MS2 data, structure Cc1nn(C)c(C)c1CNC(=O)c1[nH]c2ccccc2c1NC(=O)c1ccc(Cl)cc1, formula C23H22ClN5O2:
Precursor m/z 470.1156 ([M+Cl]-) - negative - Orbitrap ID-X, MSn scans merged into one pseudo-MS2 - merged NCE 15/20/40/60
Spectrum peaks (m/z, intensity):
102.035; 5 <C7H4N-> | 111.000; 3 <C6H4Cl-> | 129.045; 7 <C8H5N2-> | 157.040; 88 <C9H5N2O-> | 233.071; 6 <C15H9N2O-> | 267.031; 3 | 269.047; 100 | 434.137; 19 <C23H21ClN5O2->
